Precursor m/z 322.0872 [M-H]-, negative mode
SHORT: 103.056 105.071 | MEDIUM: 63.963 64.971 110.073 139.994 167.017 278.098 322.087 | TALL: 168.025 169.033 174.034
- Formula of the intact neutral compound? C14H17N3O4S
- Parent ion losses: CO2 (carbon dioxide) to 278.098
- Predicted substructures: carboxylic acid, sulfonamide, benzene ring, pyrazole
- Inferred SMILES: CN(c1cnn(C)c1)S(=O)(=O)c1ccc(CC)c(C(=O)O)c1
- MS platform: Bruker timsTOF Pro 2
- CE: 20/40/60 eV combined
- Collision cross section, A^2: 169.4
